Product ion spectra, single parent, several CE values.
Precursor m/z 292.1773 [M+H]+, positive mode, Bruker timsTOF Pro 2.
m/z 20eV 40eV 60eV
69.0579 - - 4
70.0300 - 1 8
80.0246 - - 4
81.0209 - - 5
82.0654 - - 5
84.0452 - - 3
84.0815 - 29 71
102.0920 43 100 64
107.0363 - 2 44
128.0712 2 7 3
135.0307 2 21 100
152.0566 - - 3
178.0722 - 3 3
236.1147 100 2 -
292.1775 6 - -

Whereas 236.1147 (C10H14N5O2+) is the most intense fragment under gentle conditions, 135.0307 (C5H3N4O+) prevails under harsh ones.
- Base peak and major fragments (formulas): 236.1147 C10H14N5O2+; 135.0307 C5H3N4O+; 107.0363 C4H3N4+; 102.0920 C5H12NO+; 84.0815 C5H10N+
- MolecularFormula: C14H21N5O2
- Name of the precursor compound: N-(1-tert-butyl-4-cyano-1H-pyrazol-3-yl)-2-methylmorpholine-4-carboxamide
- SMILES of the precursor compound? CC1CN(C(=O)Nc2nn(C(C)(C)C)cc2C#N)CCO1
